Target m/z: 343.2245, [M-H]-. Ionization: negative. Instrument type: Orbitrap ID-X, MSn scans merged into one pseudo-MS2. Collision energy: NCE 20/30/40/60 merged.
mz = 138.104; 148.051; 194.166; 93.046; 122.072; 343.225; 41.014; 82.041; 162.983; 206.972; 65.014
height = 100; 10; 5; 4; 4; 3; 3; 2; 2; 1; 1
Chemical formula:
C18H28N6O
Calculated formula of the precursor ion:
C18H27N6O-
2D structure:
Cc1nccc(CNC(=O)Nc2cc(C(C)(C)C)nn2C(C)(C)C)n1
